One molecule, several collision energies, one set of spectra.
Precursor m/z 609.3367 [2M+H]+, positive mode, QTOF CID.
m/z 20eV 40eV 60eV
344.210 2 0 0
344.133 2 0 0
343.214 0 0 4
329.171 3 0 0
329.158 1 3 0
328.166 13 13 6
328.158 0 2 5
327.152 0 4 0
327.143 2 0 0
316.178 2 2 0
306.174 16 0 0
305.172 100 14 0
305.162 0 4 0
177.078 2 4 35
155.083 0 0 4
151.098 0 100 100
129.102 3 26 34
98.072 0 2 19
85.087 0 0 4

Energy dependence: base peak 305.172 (C14H21N6O2+) at low CE -> 151.098 (C7H11N4+) at high CE.
FRAGMENTS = 305.172 C14H21N6O2+, 177.078 C8H9N4O+, 151.098 C7H11N4+, 129.102 C6H13N2O+, 98.072 C4H8N3+
FORMULA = C14H20N6O2
SMILES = Cc1cc(NC(=O)NCC2CC(=O)N(C)C2)nn1CCC#N
